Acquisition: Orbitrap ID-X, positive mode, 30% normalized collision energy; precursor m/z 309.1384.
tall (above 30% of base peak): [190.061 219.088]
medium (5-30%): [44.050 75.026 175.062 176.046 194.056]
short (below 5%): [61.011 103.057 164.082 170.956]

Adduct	[M+H]+
Candidate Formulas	C15H26Cl2O2 (+0.4 ppm), C14H20N4O2S (+1.4 ppm), C9H15F3N8O (-3.1 ppm), C19H17FN2O (-4.4 ppm); 17 CHNOPSFCl formulas within 5 ppm
Formula	C14H20N4O2S
Precursor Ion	C14H21N4O2S+
Groups	amide; methoxy; thioether; pyridine; pyrazole
Smiles	COc1c(C(=O)NCCSC(C)C)cnc2c1cnn2C
